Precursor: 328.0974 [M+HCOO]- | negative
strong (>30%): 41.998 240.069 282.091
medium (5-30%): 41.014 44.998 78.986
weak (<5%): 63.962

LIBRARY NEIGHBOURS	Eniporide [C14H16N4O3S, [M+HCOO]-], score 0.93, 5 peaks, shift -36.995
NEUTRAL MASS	283.0991
FORMULA	C12H17N3O3S
FRAGMENTS	282.091 C12H16N3O3S-; 78.986 CH3O2S-; 63.962 O2S-; 41.998 CNO-; 41.014 CHN2-
RDBE	6
CLASS	Lipids and lipid-like molecules > Prenol lipids > Monoterpenoids
SMILES	CC(C)c1ccc(C(=O)N=C(N)N)cc1S(C)(=O)=O
NAME	N-carbamimidoyl-3-methylsulfonyl-4-propan-2-ylbenzamide
INSTRUMENT	Orbitrap ID-X, MSn scans merged into one pseudo-MS2
COLLISION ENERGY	NCE 15/20/40/60 merged
